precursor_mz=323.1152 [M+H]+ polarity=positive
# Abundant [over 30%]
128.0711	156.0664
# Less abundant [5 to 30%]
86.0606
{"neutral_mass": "322.1084", "formula": "C16H19ClN2O3", "name": "(2R,4R)-1-acetyl-N-[1-(3-chlorophenyl)cyclopropyl]-4-hydroxypyrrolidine-2-carboxamide", "smiles": "CC(=O)N1CC(O)CC1C(=O)NC1(c2cccc(Cl)c2)CC1", "instrument": "Bruker timsTOF Pro 2", "collision_energy": "20 eV", "ccs": "172.2"}
